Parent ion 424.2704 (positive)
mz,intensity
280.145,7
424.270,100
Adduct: [M+H]+
Formula: C24H33N5O2
Name: 1-[6-(4-METHYLPHENYL)PYRIDAZIN-3-YL]-N-[3-(MORPHOLIN-4-YL)PROPYL]PIPERIDINE-3-CARBOXAMIDE
Smiles: Cc1ccc(-c2ccc(N3CCCC(C(=O)NCCCN4CCOCC4)C3)nn2)cc1
Instrument: Orbitrap ID-X
Collision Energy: NCE 15
